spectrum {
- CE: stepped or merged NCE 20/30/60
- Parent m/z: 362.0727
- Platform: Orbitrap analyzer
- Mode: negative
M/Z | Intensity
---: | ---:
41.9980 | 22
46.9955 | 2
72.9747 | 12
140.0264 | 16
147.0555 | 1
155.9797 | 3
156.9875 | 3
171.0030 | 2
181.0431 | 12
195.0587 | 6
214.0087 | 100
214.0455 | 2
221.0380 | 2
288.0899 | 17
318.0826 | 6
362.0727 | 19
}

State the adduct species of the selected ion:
[M-H]-
Neutral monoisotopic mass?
363.0808
What's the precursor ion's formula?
C17H17ClN3O2S-
Which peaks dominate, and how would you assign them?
318.0826 C16H17ClN3S-; 140.0264 C7H7ClN-; 72.9747 C2HOS-; 41.9980 CNO-
Annotation, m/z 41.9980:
CNO-
Name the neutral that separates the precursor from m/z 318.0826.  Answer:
CO2
Diagnostic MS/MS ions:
41.9980 = cyanate
Which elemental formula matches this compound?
C17H18ClN3O2S
Sum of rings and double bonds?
10
Which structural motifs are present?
amide; thioether; benzene ring; pyrimidine; aryl chloride
Canonical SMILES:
Cc1c(Cl)cccc1NC(=O)CSc1nc(=O)[nH]c2c1CCCC2
